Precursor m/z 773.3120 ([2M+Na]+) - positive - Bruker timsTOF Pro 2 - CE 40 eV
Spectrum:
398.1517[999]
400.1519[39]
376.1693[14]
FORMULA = C19H25N3O3S
